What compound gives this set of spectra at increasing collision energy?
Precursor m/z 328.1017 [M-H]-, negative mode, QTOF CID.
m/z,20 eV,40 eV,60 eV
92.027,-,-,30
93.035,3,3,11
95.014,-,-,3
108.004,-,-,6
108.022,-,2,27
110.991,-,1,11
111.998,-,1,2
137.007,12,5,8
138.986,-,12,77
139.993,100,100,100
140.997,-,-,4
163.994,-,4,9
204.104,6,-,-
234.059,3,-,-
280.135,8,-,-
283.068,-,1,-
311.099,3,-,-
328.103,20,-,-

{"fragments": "139.993 C6H4O2S-; 138.986 C6H3O2S-; 137.007 C7H5OS-; 110.991 C5H3OS-; 93.035 C6H5O-; 92.027 C6H4O-", "formula": "C18H19NO3S", "name": "2-(4-hydroxybenzenesulfinyl)-N-(1-phenylcyclobutyl)acetamide", "smiles": "O=C(CS(=O)c1ccc(O)cc1)NC1(c2ccccc2)CCC1"}
